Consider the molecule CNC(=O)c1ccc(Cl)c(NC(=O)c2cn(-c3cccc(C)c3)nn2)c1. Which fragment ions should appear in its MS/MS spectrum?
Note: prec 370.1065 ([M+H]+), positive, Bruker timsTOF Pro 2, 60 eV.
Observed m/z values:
77.040 31
91.055 76
103.055 57
117.058 25
118.066 28
130.066 100
158.061 22
166.006 25
205.077 19
218.084 15
219.092 34
247.088 19
Ion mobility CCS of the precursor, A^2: 198.1
